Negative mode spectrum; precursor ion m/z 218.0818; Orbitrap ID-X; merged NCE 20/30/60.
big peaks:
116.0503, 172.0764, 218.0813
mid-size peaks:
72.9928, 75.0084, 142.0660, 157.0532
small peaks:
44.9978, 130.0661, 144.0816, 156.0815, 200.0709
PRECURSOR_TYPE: [M-H]-. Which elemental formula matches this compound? C12H13NO3. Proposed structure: CC(c1c[nH]c2ccccc12)C(O)C(=O)O.
